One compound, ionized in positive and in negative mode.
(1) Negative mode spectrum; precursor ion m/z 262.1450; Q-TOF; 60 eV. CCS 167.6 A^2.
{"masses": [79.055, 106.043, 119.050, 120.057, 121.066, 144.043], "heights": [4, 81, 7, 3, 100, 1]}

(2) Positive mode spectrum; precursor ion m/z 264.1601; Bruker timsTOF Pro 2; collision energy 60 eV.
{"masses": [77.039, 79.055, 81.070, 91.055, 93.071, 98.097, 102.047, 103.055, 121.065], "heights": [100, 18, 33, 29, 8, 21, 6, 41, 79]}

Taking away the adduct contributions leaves 263.1523 from 262.1450 as [M-H]-, 263.1528 from 264.1601 as [M+H]+.
1. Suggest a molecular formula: C15H21NO3
2. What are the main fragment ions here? from the [M+H]+ precursor, 121.065 C8H9O+; 103.055 C8H7+; 91.055 C7H7+; 81.070 C6H9+; 77.039 C6H5+
3. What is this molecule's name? 2-(3-hydroxy-4-methylphenyl)-N-[(1R,2R)-2-hydroxycyclohexyl]acetamide
4. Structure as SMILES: Cc1ccc(CC(=O)NC2CCCCC2O)cc1O
